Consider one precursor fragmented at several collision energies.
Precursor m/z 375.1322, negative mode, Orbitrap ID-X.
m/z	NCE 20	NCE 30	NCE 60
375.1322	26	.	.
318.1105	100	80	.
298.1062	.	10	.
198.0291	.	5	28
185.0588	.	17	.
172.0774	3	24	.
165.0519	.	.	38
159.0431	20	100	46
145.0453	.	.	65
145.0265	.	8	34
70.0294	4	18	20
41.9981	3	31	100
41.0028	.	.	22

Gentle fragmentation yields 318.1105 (C18H15F3NO-) as the main ion, while stronger fragmentation makes 41.9981 (CNO-) the main ion.
Adduct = [M-H]-
Fragments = 318.1105 C18H15F3NO-, 185.0588 C10H8F3-, 165.0519 C10H7F2-, 159.0431 C8H6F3-, 145.0453 C10H6F-, 145.0265 C7H4F3-, 70.0294 C3H4NO-, 41.9981 CNO-
Formula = C20H19F3N2O2
Smiles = CNC(=O)C(NC(=O)C1CC1c1ccc(C(F)(F)F)cc1)c1ccccc1
